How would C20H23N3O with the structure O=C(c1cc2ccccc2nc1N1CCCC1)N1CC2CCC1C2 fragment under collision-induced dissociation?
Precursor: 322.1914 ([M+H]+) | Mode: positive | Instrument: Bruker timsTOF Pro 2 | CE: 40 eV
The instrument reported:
| m/z | rel. int. | ion |
|---|---|---|
| 225.1030 | 100 | C14H13N2O+ |
| 207.0923 | 30 | C14H11N2+ |
| 197.0719 | 4 | C12H9N2O+ |
| 206.0841 | 3 | C14H10N2+ |
| 180.0813 | 3 | C13H10N+ |
Collision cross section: 179.4
